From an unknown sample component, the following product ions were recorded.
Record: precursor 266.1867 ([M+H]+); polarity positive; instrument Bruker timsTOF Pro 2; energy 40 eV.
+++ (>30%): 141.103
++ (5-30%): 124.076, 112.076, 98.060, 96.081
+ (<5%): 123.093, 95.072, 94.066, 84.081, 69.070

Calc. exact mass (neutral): 265.1790. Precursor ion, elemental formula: C14H24N3O2+. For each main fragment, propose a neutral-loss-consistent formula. 141.103 C7H13N2O+; 124.076 C7H10NO+; 112.076 C6H10NO+; 98.060 C5H8NO+; 96.081 C6H10N+; 84.081 C5H10N+. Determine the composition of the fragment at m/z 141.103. C7H13N2O+. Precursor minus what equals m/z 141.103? C7H11NO. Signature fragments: 84.081 = tetrahydropyridinium (piperidine type). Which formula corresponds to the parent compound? C14H23N3O2. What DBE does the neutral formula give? 5. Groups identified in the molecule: amide, tertiary amine, piperidine. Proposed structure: C=CCN(CC=C)C(=O)CN1CCC(C(N)=O)CC1.
